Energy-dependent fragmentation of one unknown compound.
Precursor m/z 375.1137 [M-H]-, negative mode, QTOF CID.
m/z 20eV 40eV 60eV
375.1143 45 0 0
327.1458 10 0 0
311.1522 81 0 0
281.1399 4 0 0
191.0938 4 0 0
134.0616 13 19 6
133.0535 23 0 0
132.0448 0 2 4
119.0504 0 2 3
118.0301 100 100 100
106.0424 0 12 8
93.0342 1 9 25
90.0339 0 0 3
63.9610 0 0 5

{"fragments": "134.0616 C8H8NO-, 118.0301 C7H4NO-", "formula": "C17H20N4O4S", "smiles": "CCn1cc(C2OCCC2NS(=O)(=O)Cc2noc3ccccc23)cn1"}
